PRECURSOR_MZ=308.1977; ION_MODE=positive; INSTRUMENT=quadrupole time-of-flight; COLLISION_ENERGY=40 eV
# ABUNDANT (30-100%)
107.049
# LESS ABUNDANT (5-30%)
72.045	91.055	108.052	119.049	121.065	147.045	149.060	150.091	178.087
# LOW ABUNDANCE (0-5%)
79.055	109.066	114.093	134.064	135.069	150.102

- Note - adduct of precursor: [M+H]+
- Neutral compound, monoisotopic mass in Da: 307.1896
- Formulas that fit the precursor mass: C9H25N9OS (+0.5 ppm), C16H25N3O3 (+2.7 ppm), C15H30ClNO3 (-3.2 ppm), C10H26N7O2P (+6.1 ppm), C16H25F4N (-6.1 ppm); 14 CHNOPSFCl formulas within 10 ppm
- What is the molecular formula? C16H25N3O3
- Structure, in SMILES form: CNC(=O)COc1ccccc1CNCC1CN(C)CCO1
